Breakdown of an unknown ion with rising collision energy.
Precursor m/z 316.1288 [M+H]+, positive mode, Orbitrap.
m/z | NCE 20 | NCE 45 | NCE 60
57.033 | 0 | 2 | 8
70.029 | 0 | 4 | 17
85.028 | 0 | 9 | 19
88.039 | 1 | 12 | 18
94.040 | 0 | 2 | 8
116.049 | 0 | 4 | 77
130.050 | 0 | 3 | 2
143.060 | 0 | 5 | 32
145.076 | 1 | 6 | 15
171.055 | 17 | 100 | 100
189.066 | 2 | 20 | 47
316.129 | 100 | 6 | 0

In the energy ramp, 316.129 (C16H18N3O4+) starts as the base peak and 171.055 (C10H7N2O+) ends as it.
Formula: C16H17N3O4
Smiles: O=C(O)CC1CN(C(=O)c2cncn2-c2ccccc2)CCO1
